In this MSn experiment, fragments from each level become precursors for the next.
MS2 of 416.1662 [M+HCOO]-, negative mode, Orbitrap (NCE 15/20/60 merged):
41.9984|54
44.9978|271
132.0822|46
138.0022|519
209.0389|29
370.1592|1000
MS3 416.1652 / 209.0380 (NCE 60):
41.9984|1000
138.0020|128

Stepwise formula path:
C21H26N3O4S-, minus C12H17NO2 gives C9H9N2O2S-
Formula: C20H25N3O2S
Smiles: CCNC(=O)c1cc(NC(=O)N2CCCC2c2cccc(C)c2)c(C)s1
